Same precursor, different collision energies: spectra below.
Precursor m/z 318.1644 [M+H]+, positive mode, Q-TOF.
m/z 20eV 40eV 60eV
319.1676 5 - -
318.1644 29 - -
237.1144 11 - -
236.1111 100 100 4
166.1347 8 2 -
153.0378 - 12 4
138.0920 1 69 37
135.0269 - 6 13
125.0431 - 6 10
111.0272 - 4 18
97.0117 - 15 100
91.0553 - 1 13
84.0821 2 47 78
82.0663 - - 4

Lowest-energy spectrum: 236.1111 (C13H18NOS+) on top. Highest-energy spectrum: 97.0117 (C5H5S+) on top.
Q: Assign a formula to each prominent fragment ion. 236.1111 C13H18NOS+, 153.0378 C8H9OS+, 138.0920 C8H12NO+, 135.0269 C8H7S+, 111.0272 C6H7S+, 97.0117 C5H5S+, 84.0821 C5H10N+. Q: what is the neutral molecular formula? C17H23N3OS. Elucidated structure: c1ccc(CCCC(=O)N2CCCC2Cn2cc(C)cn2)s1.
